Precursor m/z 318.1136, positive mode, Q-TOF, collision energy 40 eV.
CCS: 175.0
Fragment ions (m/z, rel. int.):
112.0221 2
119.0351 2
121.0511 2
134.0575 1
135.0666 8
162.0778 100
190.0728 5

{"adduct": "[M+H]+", "formula": "C13H15N7OS", "smiles": "Cc1nc(CNC(=O)CN(C)c2ncnc3nc[nH]c23)cs1"}
